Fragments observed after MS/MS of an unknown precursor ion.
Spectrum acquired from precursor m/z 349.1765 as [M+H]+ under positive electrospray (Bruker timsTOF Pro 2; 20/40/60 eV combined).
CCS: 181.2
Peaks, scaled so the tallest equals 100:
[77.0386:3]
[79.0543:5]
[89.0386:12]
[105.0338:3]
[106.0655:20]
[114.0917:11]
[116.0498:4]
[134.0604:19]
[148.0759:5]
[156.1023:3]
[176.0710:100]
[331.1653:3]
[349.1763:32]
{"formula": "C18H24N2O5", "smiles": "CC(=O)NCc1ccc(C(=O)N(CCC(=O)O)CC2CCCO2)cc1"}
